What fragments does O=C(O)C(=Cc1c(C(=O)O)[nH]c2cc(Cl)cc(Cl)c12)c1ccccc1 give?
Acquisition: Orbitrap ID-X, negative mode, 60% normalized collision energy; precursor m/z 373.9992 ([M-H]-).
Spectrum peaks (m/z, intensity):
strong (>30%): 214.0654 248.0262 [C16H7ClN-] 250.0418 [C16H9ClN-] 284.0027 [C16H8Cl2N-]
medium (5-30%): 183.9718 [C8H4Cl2N-] 286.0184 [C16H10Cl2N-]
weak (<5%): 233.9867 249.0336 270.9954
